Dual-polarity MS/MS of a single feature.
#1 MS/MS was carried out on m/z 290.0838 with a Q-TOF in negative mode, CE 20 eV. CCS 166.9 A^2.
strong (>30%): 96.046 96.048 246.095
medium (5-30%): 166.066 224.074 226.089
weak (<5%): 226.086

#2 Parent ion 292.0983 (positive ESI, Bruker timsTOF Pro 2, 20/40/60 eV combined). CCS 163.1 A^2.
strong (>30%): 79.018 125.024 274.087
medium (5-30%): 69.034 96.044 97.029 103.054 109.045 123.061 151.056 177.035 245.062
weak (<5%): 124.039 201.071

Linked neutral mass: 291.0911 from 290.0838 as [M-H]-; 291.0910 from 292.0983 as [M+H]+
Formula: C15H14FNO4
Fragments: from the [M+H]+ precursor, 274.087 C15H13FNO3+, 151.056 C9H8FO+, 125.024 C6H5O3+, 97.029 C5H5O2+, 79.018 C5H3O+
Smiles: c1ccc(F)cc1CCC(=O)NCc1ccc(C(=O)O)o1
